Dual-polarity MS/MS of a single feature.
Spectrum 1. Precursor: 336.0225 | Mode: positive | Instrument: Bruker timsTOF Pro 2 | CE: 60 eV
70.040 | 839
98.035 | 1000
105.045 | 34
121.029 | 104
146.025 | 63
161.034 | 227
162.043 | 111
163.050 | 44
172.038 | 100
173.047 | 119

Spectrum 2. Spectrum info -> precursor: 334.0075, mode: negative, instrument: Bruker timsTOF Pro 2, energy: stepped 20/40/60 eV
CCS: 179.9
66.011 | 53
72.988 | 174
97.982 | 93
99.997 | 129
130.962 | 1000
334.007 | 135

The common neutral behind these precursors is 335.0152 from 336.0225 as [M+H]+, 335.0148 from 334.0075 as [M-H]-.
- State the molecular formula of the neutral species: C12H9N5O3S2
- Identify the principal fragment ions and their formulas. from the [M-H]- precursor, 99.997 C2H2N3S-; 97.982 C2N3S-
- Candidate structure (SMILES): Nc1nnc(SCc2nc(-c3ccc4c(c3)OCO4)no2)s1
- Compound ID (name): 5-({[3-(1,3-dioxaindan-5-yl)-1,2,4-oxadiazol-5-yl]methyl}sulfanyl)-1,3,4-thiadiazol-2-amine
